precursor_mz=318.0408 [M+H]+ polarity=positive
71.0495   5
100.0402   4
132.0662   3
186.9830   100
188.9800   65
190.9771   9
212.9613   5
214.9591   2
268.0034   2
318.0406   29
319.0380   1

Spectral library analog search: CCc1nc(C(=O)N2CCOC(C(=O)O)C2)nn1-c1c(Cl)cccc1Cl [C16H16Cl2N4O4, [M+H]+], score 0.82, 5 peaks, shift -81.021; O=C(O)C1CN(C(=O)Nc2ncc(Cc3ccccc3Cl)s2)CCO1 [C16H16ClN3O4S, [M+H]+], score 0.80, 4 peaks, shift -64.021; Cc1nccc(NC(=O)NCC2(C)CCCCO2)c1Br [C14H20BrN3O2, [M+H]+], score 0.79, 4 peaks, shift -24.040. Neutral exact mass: 317.0334. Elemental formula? C12H13Cl2N3O3. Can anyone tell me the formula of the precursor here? C12H14Cl2N3O3+. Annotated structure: COCC(O)CNc1nc(-c2cc(Cl)cc(Cl)c2)no1. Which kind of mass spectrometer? Bruker timsTOF Pro 2. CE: 20 eV. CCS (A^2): 171.1.
